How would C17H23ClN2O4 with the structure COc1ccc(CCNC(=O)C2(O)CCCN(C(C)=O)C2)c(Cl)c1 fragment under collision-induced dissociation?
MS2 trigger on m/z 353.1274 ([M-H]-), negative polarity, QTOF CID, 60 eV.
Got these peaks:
98.062/36
140.003/100
140.072/20
143.080/5
143.085/8
CCS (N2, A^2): 186.8
